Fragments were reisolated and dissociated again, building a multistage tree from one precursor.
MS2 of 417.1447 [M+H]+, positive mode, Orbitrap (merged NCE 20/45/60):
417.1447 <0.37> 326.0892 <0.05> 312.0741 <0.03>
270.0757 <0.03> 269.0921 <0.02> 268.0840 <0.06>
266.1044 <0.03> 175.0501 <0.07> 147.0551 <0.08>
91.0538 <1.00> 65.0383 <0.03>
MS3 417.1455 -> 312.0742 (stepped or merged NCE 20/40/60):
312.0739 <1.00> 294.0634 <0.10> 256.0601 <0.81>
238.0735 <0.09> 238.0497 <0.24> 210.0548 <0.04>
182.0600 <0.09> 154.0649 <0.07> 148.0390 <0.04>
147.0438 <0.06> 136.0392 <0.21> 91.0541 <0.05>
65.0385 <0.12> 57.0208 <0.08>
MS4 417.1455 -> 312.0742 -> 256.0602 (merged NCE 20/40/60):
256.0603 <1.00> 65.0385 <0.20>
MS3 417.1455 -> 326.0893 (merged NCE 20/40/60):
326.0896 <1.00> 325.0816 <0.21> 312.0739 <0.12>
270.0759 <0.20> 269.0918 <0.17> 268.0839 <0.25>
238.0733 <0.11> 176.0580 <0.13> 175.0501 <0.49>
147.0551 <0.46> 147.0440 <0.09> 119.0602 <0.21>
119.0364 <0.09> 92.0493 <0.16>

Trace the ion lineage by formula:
C24H21N2O5+ -(C8H9)-> C16H12N2O5+
C24H21N2O5+ -(C7H7)-> C17H14N2O5+
Formula	C24H20N2O5
Smiles	c1cc(C(=O)OC)ccc1Oc1cn[nH]c1-c1ccc(OCc2ccccc2)cc1O
